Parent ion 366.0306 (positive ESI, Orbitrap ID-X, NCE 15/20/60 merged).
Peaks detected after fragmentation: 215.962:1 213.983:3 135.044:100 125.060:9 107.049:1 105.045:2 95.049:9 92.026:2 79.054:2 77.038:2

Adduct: [M+H]+
Neutral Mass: 365.0222
Fragments: 213.983 C9H6Cl2NO+, 135.044 C8H7O2+, 95.049 C6H7O+
Diagnostic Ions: 135.044 = methylenedioxybenzyl or methoxybenzoyl
Formula: C17H13Cl2NO4
Smiles: COc1ccc(C(=O)CC2(O)C(=O)Nc3c(Cl)ccc(Cl)c32)cc1
Name: YK-4-279
